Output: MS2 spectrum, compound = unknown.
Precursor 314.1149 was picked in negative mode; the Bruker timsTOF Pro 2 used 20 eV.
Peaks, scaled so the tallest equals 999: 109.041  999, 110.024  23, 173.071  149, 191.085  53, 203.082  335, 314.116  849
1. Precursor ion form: [M-H]-
2. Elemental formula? C16H17N3O4
3. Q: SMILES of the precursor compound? O=C(Nc1ncccc1O)C1CCCN(C(=O)c2ccco2)C1
